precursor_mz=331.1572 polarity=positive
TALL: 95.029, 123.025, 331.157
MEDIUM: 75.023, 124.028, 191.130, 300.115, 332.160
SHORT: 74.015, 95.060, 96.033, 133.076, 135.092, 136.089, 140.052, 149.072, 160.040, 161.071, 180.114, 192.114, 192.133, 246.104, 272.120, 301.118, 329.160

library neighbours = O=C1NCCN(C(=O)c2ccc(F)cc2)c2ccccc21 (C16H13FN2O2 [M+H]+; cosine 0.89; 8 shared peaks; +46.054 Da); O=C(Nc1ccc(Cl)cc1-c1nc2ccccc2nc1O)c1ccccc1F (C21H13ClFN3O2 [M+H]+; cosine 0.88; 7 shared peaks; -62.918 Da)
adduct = [M+H]+
formula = C17H19FN4O2
smiles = CNC(=O)C1CN(C(=O)c2ccccc2F)CC1c1cnn(C)c1
instrument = Bruker timsTOF Pro 2
collision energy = 20/40/60 eV combined
ccs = 176.4
